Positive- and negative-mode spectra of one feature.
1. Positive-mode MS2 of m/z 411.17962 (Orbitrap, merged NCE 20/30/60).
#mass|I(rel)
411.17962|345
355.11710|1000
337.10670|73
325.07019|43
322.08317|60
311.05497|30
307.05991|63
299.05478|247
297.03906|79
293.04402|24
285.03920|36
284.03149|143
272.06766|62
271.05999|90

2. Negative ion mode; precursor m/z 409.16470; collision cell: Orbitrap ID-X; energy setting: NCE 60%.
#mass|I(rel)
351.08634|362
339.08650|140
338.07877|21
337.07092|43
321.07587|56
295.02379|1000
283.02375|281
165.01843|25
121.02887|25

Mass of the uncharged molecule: 410.1723 from 411.17962 as [M+H]+, 410.1720 from 409.16470 as [M-H]-.
{"formula": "C24H26O6", "fragments": "from the [M-H]- precursor, 351.08634 C20H15O6-; 339.08650 C19H15O6-; 337.07092 C19H13O6-; 321.07587 C19H13O5-; 283.02375 C15H7O6-", "name": "1-Isomangostin", "smiles": "COc1c(O)cc2oc3cc(O)c4c(c3c(=O)c2c1CC=C(C)C)OC(C)(C)CC4"}
